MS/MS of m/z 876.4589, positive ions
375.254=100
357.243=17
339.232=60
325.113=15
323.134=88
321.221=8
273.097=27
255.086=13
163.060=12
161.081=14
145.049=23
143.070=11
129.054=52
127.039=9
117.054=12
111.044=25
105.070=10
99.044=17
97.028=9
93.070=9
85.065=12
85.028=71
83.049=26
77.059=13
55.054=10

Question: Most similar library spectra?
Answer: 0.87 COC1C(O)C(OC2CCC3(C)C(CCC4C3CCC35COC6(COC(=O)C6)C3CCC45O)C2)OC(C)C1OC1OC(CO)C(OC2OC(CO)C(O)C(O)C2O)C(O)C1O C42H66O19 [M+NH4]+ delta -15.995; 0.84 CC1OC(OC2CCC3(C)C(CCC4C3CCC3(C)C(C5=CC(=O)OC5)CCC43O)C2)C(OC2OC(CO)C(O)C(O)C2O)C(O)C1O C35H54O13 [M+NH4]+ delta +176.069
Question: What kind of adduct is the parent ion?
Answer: [M+NH4]+
Question: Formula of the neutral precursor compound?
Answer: C42H66O18
Question: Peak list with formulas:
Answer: 375.254 C23H35O4+, 339.232 C23H31O2+, 323.134 C13H23O9+, 129.054 C6H9O3+, 85.028 C4H5O2+
Question: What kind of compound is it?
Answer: Steroid lactones
Question: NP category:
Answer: Terpenoids / Steroids
Question: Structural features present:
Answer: lactone, alcohol, methoxy, glycoside, steroid-type tetracycle
Question: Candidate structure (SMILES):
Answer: C1(OC2OC(COC3OC(CO)C(O)C(O)C3O)C(O)C(O)C2O)C(C)OC(OC2CCC3(C)C(CCC4C3CCC3(C)C(C5=CC(=O)OC5)CCC43O)C2)C(O)C1OC
Question: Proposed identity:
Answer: Thevetin B
Question: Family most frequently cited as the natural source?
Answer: Apocynaceae
Question: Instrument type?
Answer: Orbitrap ID-X, MSn scans merged into one pseudo-MS2
Question: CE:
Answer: merged NCE 15/20/40/60
